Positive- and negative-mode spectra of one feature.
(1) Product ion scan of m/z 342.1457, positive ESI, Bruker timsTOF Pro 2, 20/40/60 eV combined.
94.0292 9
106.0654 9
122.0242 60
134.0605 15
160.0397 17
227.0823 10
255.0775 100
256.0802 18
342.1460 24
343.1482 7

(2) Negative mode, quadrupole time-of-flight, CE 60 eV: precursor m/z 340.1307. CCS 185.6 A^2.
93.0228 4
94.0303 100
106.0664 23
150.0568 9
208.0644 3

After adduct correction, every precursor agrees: 341.1384 from 342.1457 as [M+H]+, 341.1380 from 340.1307 as [M-H]-.
What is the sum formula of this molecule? C18H19N3O4
Which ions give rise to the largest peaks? from the [M-H]- precursor, 208.0644 C13H8N2O-; 106.0664 C7H8N-; 94.0303 C5H4NO-; 93.0228 C5H3NO-
What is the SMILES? Cc1c(NC(=O)c2ccc(O)nc2)cccc1C(=O)N1CCOCC1
Proper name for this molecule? 6-hydroxy-N-[2-methyl-3-(morpholine-4-carbonyl)phenyl]pyridine-3-carboxamide
